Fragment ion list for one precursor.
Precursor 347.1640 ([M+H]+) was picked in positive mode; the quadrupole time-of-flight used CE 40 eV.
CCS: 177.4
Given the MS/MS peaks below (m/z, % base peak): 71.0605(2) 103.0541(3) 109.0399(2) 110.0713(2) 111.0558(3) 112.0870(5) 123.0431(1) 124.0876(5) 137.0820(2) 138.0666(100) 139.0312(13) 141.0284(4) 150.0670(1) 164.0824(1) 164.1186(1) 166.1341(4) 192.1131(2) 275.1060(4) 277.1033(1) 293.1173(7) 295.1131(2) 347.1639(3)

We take [M+H]+, so the intact neutral weighs 347.1640 - 1.0073 = 346.1567 Da.
Formula: C18H23ClN4O, +2.0 ppm, RDBE 9 (one of 65 candidates at 10 ppm).
Main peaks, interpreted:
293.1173 C14H18ClN4O+, loss of C4H6
275.1060 C14H16ClN4+, loss of C4H8O
139.0312 C8H8Cl+, loss of C10H16N4O
138.0666 C6H8N3O+, loss of C12H16ClN
112.0870 C5H10N3+, loss of C13H14ClNO
Structural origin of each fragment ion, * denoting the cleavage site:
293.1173 *N(CCc1ccc(Cl)cc1)C(=O)c1c(C)nn(C)c1N
139.0312 *CCc1ccc(Cl)cc1
138.0666 *C(=O)c1c(C)nn(C)c1N
112.0870 *c1c(C)nn(C)c1N
Conclusion: 5-amino-N-[2-(4-chlorophenyl)ethyl]-N-(cyclopropylmethyl)-1,3-dimethyl-1H-pyrazole-4-carboxamide, C18H23ClN4O, O=C(c1c(C)nn(C)c1N)N(CCc1ccc(Cl)cc1)CC1CC1.
